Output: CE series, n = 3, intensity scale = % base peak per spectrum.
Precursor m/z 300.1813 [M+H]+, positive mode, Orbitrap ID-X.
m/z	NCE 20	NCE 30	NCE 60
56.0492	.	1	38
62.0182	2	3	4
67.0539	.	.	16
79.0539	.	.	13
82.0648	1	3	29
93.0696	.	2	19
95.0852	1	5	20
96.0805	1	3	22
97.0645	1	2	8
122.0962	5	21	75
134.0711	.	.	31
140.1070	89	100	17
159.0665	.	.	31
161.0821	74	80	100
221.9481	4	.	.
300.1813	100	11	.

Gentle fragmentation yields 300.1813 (C16H22N5O+) as the main ion, while stronger fragmentation makes 161.0821 (C8H9N4+) the main ion.
{"formula": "C16H21N5O", "smiles": "O=C(CCC1CCNCC1)Nc1ccc(-c2ncn[nH]2)cc1", "name": "3-(piperidin-4-yl)-N-[4-(4H-1,2,4-triazol-3-yl)phenyl]propanamide"}
